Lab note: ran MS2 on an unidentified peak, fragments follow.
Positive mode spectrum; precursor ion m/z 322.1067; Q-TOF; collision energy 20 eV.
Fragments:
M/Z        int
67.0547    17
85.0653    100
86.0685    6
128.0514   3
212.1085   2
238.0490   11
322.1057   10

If [M+H]+ is correct, the neutral compound is 322.1067 - 1.0073 = 321.0994 Da.
Mass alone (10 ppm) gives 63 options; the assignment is C14H15F4NO3, error +1.9 ppm, RDBE 6.
Peak-by-peak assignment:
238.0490 C9H8F4NO2+, loss of C5H8O
85.0653 C5H9O+, loss of C9H7F4NO2
67.0547 C5H7+, loss of C9H9F4NO3
Output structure O=C(CC(F)(F)F)Nc1cc(F)ccc1OCC1CCCO1, formula C14H15F4NO3.
